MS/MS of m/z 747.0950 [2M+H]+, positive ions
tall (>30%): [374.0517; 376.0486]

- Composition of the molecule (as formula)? C15H11ClF3N3O3
- Which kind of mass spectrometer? Bruker timsTOF Pro 2
- Collision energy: 20 eV
- Collision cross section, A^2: 249.8
